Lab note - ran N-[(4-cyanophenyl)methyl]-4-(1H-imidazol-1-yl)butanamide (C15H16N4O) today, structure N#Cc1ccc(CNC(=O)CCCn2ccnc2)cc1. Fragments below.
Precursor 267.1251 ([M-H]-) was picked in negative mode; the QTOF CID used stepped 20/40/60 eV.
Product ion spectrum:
- s (30-100%): 67.0304 [C3H3N2-], 199.0880 [C12H11N2O-], 267.1233 [C15H15N4O-], 157.0410 [C9H5N2O-]
- w (0-5%): 200.1187, 173.0694, 102.0346 [C7H4N-], 81.0456 [C4H5N2-]
